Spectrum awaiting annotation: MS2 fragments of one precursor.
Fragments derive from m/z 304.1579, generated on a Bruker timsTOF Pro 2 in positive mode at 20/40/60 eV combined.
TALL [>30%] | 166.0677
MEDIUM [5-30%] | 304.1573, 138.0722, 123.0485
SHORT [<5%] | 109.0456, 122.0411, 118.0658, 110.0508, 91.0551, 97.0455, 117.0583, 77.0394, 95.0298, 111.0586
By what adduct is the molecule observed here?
[M+H]+
Deduce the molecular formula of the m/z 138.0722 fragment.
C8H9FN+
The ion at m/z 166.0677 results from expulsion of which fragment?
C6H10N4
Suggest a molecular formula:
C15H18FN5O
Compute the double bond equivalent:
9
Which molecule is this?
N-(5-cyclopropyl-4-methyl-4H-1,2,4-triazol-3-yl)-4-(dimethylamino)-3-fluorobenzamide
Candidate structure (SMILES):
O=C(Nc1nnc(C2CC2)n1C)c1ccc(N(C)C)c(F)c1
